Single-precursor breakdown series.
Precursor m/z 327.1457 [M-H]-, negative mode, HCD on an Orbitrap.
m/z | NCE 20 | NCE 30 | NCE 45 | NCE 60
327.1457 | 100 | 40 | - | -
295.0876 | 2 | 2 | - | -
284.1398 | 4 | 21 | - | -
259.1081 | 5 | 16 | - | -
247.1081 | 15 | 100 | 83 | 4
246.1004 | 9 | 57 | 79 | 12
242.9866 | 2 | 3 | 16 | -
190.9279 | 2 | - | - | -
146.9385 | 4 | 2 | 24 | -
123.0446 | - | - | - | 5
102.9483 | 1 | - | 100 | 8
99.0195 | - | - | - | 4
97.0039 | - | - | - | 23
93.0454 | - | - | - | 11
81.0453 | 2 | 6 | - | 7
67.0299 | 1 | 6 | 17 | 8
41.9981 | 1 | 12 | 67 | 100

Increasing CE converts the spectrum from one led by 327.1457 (C17H19N4O3-) to one led by 41.9981 (CNO-).
- Deduce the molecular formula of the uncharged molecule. C17H20N4O3
- Translate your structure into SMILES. COc1cccc(CCCN2C(=O)NC(Cc3cnc[nH]3)C2=O)c1
